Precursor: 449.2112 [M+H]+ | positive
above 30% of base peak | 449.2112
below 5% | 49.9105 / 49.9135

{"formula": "C24H28N6OS", "instrument": "Orbitrap ID-X", "collision_energy": "NCE 15%"}
